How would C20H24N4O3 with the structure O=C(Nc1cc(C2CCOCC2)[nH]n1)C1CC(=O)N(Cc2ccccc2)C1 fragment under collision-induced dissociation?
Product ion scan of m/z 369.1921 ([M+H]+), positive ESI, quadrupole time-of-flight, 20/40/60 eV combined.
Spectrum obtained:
91.0546	100
120.0812	10
168.1132	11
186.1029	9
204.1135	13
232.1084	10
250.1189	89
369.1928	56
